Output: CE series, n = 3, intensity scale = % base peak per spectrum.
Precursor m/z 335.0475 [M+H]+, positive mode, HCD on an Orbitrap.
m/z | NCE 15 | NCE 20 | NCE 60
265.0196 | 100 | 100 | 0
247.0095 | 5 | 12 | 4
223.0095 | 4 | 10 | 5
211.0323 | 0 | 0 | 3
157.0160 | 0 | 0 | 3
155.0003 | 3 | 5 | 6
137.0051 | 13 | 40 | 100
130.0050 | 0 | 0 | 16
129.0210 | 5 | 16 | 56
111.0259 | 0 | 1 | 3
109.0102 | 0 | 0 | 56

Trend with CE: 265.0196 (C12H10ClN2OS+) dominant early, 137.0051 (C7H5OS+) dominant late.
Neutral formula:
C13H11ClN6OS
Top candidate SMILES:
O=C(CC(c1ccsc1)n1cnnn1)Nc1ccc(Cl)cn1
